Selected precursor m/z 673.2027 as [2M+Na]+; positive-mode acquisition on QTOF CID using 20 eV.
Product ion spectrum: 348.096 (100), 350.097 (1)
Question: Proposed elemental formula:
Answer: C15H17F2N3OS
